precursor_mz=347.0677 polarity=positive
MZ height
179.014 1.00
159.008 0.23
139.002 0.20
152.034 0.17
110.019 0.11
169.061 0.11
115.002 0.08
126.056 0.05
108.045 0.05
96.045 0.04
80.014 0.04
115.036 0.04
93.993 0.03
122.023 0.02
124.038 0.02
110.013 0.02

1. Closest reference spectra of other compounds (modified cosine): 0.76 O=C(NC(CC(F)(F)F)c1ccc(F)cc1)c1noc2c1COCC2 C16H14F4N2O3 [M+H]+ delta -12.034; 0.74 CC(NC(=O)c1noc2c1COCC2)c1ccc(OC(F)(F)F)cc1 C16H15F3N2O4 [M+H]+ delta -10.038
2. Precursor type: [M+H]+
3. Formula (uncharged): C14H13F3N2O3S
4. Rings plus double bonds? 8
5. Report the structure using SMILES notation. n1oc2c(c1C(=O)NC(C)c1csc(C(F)(F)F)c1)COCC2
6. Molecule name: N-{1-[5-(trifluoromethyl)thiophen-3-yl]ethyl}-4H,6H,7H-pyrano[3,4-d][1,2]oxazole-3-carboxamide
7. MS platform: Bruker timsTOF Pro 2
8. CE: stepped 20/40/60 eV
9. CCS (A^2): 176.7
